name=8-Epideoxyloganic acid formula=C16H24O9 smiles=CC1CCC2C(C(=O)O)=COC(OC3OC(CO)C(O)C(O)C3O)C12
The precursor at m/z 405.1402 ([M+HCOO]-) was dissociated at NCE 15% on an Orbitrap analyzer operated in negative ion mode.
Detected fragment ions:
<peaks>
  197.0811,5 [C10H13O4-]
  359.1344,100 [C16H23O9-]
</peaks>
